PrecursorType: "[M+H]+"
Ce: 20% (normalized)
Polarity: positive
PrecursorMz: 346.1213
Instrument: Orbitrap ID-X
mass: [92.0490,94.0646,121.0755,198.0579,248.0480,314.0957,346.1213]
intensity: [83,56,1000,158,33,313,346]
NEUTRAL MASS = 345.1147
PRECURSOR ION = C17H20N3O3S+
FRAGMENTS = 314.0957 C16H16N3O2S+, 198.0579 C9H12NO2S+, 121.0755 C7H9N2+, 94.0646 C6H8N+, 92.0490 C6H6N+
FORMULA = C17H19N3O3S
RDBE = 10
GROUPS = ester; amide; methoxy; secondary amine; pyridine; thiophene
SMILES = COC(=O)c1c(NC(=O)CNCc2cccnc2)sc2c1CCC2
